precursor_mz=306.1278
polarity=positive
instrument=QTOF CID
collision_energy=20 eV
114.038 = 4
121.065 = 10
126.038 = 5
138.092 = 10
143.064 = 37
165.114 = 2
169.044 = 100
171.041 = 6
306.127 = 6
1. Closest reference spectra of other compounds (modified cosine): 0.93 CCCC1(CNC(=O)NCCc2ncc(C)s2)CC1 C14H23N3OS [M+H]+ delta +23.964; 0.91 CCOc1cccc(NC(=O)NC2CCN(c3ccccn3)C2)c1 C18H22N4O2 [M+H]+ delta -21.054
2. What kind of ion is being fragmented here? [M+H]+
3. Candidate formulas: C10H22F3N3S2 (-0.7 ppm), C10H14F3N7O (-2.2 ppm), C15H19N3O2S (+2.4 ppm), C13H24NO3PS (-3.0 ppm), C10H20ClN7S (+5.2 ppm); 39 CHNOPSFCl formulas within 10 ppm
4. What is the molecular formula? C15H19N3O2S
5. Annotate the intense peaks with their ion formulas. 169.044 C7H9N2OS+, 143.064 C6H11N2S+, 121.065 C8H9O+
6. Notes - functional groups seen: phenol, urea, benzene ring, thiazole
7. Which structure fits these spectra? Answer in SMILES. Cc1cnc(CCNC(=O)NCCc2ccc(O)cc2)s1
